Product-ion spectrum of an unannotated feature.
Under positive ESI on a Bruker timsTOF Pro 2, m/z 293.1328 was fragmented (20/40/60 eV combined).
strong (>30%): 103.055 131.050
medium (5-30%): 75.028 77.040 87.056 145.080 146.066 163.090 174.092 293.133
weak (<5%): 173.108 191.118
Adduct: [M+H]+
Formula: C15H20N2O2S
Groups: amide; lactam; thioether; benzene ring
Smiles: CSC(C)C(=O)N1CCNC(=O)CC1c1ccccc1
